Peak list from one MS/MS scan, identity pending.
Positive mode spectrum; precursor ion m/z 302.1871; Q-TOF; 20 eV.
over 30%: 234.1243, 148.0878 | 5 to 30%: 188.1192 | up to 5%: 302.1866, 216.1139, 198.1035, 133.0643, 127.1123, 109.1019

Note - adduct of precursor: [M+H]+
Monoisotopic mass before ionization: 301.1790
PRECURSOR_FORMULA: C17H24N3O2+
Based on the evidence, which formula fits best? C17H23N3O2
Identify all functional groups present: amide, aniline nitrogen, nitrile, benzene ring
Any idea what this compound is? N-[5-cyano-2-(methylamino)phenyl]-2-(cyclopentyloxy)butanamide
Proposed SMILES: CCC(OC1CCCC1)C(=O)Nc1cc(C#N)ccc1NC
